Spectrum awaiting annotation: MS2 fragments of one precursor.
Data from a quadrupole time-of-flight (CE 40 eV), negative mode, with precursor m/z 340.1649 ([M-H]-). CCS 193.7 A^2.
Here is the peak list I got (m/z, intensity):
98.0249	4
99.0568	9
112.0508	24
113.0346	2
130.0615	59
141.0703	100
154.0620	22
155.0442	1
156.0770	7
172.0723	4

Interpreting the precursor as [M-H]- gives M = 340.1649 + 1.0073, i.e. 341.1722 Da.
Elemental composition C19H23N3O3 (-5.2 ppm, RDBE 10), picked from 39 formulas within 10 ppm.
Explained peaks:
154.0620 C6H8N3O2-, loss of C13H14O
141.0703 C11H9-, loss of C8H13N3O3
130.0615 C4H8N3O2-, loss of C15H14O
112.0508 C4H6N3O-, loss of C15H16O2
99.0568 C4H7N2O-, loss of C15H15NO2
Portions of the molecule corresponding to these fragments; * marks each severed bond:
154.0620 *NCC(=O)NCC(=O)NC(*)C
141.0703 *Cc1ccc2ccccc2c1
130.0615 *NCC(=O)NCC(=O)N*
99.0568 *NCC(=O)NC(*)C
Output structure CC(=O)NCC(=O)NCC(=O)NC(C)Cc1ccc2ccccc2c1, formula C19H23N3O3.
